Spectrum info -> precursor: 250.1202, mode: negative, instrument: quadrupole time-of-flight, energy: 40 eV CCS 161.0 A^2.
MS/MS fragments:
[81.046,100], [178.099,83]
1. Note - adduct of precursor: [M-H]-
2. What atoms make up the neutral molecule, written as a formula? C12H17N3O3
3. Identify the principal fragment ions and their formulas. 178.099 C9H12N3O-; 81.046 C4H5N2-
4. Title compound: 3-[N-(cyclopropylmethyl)-1-(5-methyl-1H-pyrazol-3-yl)formamido]propanoic acid
5. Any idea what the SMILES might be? Cc1cc(C(=O)N(CCC(=O)O)CC2CC2)n[nH]1
